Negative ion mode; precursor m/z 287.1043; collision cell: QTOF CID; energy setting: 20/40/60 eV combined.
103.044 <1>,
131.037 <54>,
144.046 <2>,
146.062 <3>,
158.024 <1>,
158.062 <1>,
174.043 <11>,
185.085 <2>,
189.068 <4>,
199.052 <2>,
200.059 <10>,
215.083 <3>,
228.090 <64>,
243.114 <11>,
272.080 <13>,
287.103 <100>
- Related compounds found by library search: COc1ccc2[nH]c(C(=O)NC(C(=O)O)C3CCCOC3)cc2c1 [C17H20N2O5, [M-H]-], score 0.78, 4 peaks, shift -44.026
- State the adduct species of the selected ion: [M-H]-
- So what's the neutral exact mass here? 288.1110
- Possible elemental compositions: C15H16N2O4 (+2.0 ppm), C18H15F3 (-3.5 ppm), C10H17ClN6O2 (+4.9 ppm), C9H17N6O3P (+5.6 ppm); 38 CHNOPSFCl formulas within 10 ppm
- Molecular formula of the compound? C15H16N2O4
- Write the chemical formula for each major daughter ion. 272.080 C14H12N2O4-; 243.114 C14H15N2O2-; 228.090 C13H12N2O2-; 200.059 C11H8N2O2-; 189.068 C10H9N2O2-; 174.043 C9H6N2O2-; 146.062 C9H8NO-; 131.037 C8H5NO-
- Losses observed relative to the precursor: CH3 (a methyl radical) to 272.080, CO2 (carbon dioxide) to 243.114
- Output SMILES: COc1ccc2[nH]c(C(=O)NC3CC(C(=O)O)C3)cc2c1
- Compound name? (1s,3s)-3-(5-methoxy-1H-indole-2-amido)cyclobutane-1-carboxylic acid
